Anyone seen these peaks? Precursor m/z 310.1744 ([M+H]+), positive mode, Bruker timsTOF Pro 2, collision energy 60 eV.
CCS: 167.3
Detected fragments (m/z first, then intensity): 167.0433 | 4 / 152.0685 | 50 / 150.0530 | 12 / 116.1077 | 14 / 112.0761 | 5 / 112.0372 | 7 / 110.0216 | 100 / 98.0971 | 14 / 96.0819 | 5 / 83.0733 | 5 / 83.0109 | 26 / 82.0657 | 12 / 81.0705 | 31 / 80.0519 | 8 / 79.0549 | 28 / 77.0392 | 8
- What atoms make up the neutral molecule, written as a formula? C13H22F3N3O2
- Structural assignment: CC1CCN(C(=O)NC2CCN(CC(F)(F)F)C2)C1CO
